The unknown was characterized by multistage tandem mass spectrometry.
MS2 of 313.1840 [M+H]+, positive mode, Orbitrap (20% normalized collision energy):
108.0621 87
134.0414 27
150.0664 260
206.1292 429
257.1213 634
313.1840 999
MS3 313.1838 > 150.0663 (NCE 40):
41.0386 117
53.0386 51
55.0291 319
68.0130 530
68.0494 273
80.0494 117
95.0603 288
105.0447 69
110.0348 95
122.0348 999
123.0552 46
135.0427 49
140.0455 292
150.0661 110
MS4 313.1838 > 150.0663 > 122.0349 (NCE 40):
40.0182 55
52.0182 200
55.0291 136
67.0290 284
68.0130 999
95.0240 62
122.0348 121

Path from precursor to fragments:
C15H23F2N4O+ -(C8H15F2N)-> C7H8N3O+ -(C2H4)-> C5H4N3O+
1. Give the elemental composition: C15H22F2N4O
2. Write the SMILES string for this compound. CCC(C)n1ncc(NC(=O)N2CCC(F)(F)C2)c1C1CC1
